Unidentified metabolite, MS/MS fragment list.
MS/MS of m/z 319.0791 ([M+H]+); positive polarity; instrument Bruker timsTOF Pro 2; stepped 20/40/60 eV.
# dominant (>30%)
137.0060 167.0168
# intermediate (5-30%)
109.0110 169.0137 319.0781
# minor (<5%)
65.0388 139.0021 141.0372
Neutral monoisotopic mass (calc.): 318.0708. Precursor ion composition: C12H19N2O4S2+. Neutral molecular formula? C12H18N2O4S2. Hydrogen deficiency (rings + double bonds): 5. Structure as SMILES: s1c(C(=O)NCCNS(=O)(=O)CC)cc2c1CCOC2.
